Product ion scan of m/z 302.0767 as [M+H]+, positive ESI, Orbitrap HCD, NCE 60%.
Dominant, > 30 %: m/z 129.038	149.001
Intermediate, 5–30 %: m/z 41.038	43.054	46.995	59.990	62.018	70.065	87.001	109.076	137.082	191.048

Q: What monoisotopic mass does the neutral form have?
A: 301.0697
Q: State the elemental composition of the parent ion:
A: C12H14F2N3O2S+
Q: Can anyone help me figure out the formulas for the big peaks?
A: 109.076 C6H9N2+, 87.001 C2H3N2S+, 43.054 C3H7+, 41.038 C3H5+
Q: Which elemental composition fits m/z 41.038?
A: C3H5+
Q: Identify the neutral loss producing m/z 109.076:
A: C6H5F2NO2S
Q: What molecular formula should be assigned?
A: C12H13F2N3O2S
Q: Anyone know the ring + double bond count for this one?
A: 7
Q: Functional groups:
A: aniline nitrogen, sulfonamide, benzene ring, imidazole, aryl fluoride
Q: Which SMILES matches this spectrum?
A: CC(C)n1cnc(S(=O)(=O)Nc2ccc(F)c(F)c2)c1
Q: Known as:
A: N-(3,4-difluorophenyl)-1-(propan-2-yl)-1H-imidazole-4-sulfonamide
